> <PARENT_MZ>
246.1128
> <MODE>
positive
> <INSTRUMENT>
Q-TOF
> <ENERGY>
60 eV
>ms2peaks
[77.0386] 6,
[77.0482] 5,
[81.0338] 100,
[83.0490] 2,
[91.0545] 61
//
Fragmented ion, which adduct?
[M+H]+
Which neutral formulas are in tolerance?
C6H17ClFN5O2 (+0.2 ppm), C14H15NO3 (+1.3 ppm), C9H15F4NO2 (+6.7 ppm); 12 CHNOPSFCl formulas within 10 ppm
Molecular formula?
C14H15NO3
Can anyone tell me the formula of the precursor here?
C14H16NO3+
Peak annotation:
91.0545 C7H7+, 81.0338 C5H5O+, 77.0386 C6H5+
Key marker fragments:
77.0386 = phenyl
Compound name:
N-[(furan-2-yl)methyl]-2-(3-methylphenoxy)acetamide
Proposed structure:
Cc1cccc(OCC(=O)NCc2ccco2)c1
